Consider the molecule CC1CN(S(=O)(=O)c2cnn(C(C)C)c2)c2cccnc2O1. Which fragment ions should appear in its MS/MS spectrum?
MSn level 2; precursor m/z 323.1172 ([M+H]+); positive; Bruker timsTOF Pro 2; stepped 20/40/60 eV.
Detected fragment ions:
94.029 14 C5H4NO+
95.037 93
109.052 23
121.041 15 C6H5N2O+
123.067 8
149.071 13 C8H9N2O+
150.079 91 C8H10N2O+
323.118 100 C14H19N4O3S+
Ion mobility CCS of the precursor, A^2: 174.1
